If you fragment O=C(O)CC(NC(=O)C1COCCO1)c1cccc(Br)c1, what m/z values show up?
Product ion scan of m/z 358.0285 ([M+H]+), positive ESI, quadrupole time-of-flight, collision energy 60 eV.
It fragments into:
102.0470 100 C8H6+
77.0394 91 C6H5+
156.9652 88 C6H6Br+
87.0449 58 C4H7O2+
183.9760 45 C7H7BrN+
78.0469 36 C6H6+
180.9648 30 C8H6Br+
184.9607 18
CCS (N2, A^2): 175.0
